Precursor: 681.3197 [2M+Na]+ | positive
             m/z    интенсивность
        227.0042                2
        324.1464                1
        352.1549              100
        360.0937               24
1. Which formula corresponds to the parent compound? C17H20FN5O
2. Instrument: Bruker timsTOF Pro 2
3. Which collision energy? stepped 20/40/60 eV
4. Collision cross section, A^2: 260.7
